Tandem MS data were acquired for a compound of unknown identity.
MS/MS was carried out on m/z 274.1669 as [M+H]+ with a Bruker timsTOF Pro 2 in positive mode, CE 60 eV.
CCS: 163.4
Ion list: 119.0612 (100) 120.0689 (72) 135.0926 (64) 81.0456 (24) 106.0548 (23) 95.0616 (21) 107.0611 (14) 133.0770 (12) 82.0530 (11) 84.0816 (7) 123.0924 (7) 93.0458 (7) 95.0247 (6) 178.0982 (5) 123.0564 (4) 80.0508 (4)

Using [M+H]+, the arithmetic 274.1669 - 1.0073 gives 273.1596 Da for M.
10 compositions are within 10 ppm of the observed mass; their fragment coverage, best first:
C14H19N5O +2.4 ppm, 87%
C11H20FN5O2 -1.8 ppm, 69%
C12H24N3O2P -3.6 ppm, 69%
C11H23N5OS -9.9 ppm, 57%
Fragment-based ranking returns C14H19N5O; error = +2.4 ppm, RDBE = 8.
Fragment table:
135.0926 C8H11N2+, loss of C6H9N3O
120.0689 C7H8N2+, loss of C7H12N3O
119.0612 C7H7N2+, loss of C7H13N3O
106.0548 C6H6N2+, loss of C8H14N3O
81.0456 C4H5N2+, loss of C10H15N3O
Bond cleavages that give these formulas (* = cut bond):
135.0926 *CCCC(C*)c1ncc[nH]1
81.0456 *C(*)c1ncc[nH]1
The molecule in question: 4-ethoxy-6-[3-(1H-imidazol-2-yl)piperidin-1-yl]pyrimidine (C14H19N5O), SMILES CCOc1cc(N2CCCC(c3ncc[nH]3)C2)ncn1.
